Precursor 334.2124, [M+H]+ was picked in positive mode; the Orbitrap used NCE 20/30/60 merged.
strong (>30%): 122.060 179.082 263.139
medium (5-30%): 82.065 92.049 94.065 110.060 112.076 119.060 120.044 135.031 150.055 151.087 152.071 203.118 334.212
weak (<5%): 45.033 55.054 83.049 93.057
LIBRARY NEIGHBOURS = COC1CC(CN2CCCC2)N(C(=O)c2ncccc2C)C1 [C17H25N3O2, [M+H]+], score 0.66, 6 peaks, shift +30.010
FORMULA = C18H27N3O3
SMILES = COC(=O)C(c1cccnc1)N1CCC(CO)(NCC2CC2)CC1
